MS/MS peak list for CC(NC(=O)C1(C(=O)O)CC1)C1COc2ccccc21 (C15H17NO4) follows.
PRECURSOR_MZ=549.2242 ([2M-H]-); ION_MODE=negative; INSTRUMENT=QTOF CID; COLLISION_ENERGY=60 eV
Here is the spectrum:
peak	Peak m/z	rel_int
1	274.107	13
2	230.117	18
3	124.078	7
4	84.046	100
Ion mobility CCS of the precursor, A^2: 234.9
